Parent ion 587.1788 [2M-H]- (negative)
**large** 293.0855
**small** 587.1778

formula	C13H12F2N4O2
instrument	Bruker timsTOF Pro 2
collision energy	20 eV
ccs	214.0
